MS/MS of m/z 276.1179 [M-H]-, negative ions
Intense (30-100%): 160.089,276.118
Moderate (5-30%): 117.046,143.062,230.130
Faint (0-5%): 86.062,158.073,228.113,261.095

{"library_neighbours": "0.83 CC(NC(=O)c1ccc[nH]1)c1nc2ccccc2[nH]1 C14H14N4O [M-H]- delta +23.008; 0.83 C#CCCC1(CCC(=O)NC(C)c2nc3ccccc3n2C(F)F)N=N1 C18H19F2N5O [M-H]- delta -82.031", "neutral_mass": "277.1249", "formula": "C14H19N3OS", "precursor_ion": "C14H18N3OS-", "fragments": "160.089 C9H10N3-; 143.062 C9H7N2-; 117.046 C7H5N2-", "smiles": "CCC(SC)C(=O)NC(C)c1nc2ccccc2[nH]1", "instrument": "Bruker timsTOF Pro 2", "collision_energy": "stepped 20/40/60 eV", "ccs": "168.7"}
